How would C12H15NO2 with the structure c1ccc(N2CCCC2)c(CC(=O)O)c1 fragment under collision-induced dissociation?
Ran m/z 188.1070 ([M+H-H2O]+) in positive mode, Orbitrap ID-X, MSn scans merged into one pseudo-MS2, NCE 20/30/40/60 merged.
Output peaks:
65.038:7 91.054:40 117.057:7 118.065:20 130.065:3 158.096:5 160.112:100 188.107:28
